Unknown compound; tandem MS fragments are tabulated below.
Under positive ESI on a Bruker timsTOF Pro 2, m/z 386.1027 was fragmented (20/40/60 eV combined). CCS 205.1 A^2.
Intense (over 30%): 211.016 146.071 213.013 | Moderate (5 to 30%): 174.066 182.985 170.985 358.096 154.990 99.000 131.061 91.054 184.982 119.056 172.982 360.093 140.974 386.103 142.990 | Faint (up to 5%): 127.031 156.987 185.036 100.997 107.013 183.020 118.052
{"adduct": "[M+H]+", "neutral_mass": "385.0942", "precursor_ion": "C18H17ClN5O3+", "fragments": "211.016 C10H8ClO3+; 182.985 C8H4ClO3+; 170.985 C7H4ClO3+", "formula": "C18H16ClN5O3", "rdbe": "13", "groups": "amide; benzene ring; aryl chloride", "smiles": "Cc1c(NC(=O)c2cc(Cl)c3c(c2)OCCCO3)cccc1-n1cnnn1"}
